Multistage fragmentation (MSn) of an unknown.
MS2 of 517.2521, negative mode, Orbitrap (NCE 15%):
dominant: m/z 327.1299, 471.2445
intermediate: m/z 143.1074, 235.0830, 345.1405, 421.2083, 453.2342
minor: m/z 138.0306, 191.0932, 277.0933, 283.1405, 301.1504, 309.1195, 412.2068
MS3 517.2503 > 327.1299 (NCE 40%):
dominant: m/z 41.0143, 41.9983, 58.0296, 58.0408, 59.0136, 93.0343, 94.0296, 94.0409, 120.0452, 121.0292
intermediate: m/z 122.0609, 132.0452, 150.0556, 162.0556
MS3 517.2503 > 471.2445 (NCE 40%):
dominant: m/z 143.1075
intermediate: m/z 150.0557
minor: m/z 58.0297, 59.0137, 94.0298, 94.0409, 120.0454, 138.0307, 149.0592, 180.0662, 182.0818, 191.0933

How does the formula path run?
C22H37N4O10- -(CH2O2)-> C21H35N4O8-
{"adduct": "[M+HCOO]-", "formula": "C21H36N4O8", "class": "Lipids and lipid-like molecules > Fatty Acyls > Fatty acid esters", "smiles": "CCCCCCCC(=O)OCC(O)C(OC)C1OC(C(=O)O)=CC(N=C(N)N)C1NC(C)=O", "name": "Laninamivir octanoate"}
